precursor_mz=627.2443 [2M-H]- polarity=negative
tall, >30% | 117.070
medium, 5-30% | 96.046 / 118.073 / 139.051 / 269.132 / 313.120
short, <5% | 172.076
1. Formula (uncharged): C17H18N2O4
2. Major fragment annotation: 313.120 C17H17N2O4-; 139.051 C6H7N2O2-; 117.070 C9H9-; 96.046 C5H6NO-
3. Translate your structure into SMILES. c1ccc(C2CN(C(=O)c3oc(C)nc3C)CC2C(=O)O)cc1
4. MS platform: Bruker timsTOF Pro 2
5. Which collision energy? 60 eV
6. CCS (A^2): 245.9
